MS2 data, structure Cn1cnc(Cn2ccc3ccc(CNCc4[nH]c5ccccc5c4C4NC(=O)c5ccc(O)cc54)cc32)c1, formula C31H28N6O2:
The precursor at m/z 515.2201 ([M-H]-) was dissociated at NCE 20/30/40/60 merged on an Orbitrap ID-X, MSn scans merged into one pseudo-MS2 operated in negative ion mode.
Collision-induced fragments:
- <5%: 146.0245 [C8H4NO2-] 246.0791 257.0712 [C17H9N2O-]
- 5-30%: 41.9984 [CNO-] 203.0737 [C15H9N-] 204.0814 [C15H10N-] 247.0869 [C16H11N2O-] 515.2182 [C31H27N6O2-]
- >30%: 231.0683 232.0761 [C16H10NO-] 275.0817 [C17H11N2O2-]
